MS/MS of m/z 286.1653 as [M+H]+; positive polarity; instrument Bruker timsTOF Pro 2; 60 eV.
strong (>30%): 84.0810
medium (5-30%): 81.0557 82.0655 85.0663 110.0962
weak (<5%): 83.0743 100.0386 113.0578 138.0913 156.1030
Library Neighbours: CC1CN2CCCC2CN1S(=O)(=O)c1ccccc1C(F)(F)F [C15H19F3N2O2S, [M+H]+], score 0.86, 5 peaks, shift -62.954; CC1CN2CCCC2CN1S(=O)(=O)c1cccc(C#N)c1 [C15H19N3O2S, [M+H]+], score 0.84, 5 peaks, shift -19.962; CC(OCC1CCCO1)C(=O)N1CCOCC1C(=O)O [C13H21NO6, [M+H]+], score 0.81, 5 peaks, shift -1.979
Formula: C14H23NO5
Smiles: CC(OCC1CCCO1)C(=O)N1CCCC1(C)C(=O)O
Name: 2-methyl-1-{2-[(oxolan-2-yl)methoxy]propanoyl}pyrrolidine-2-carboxylic acid
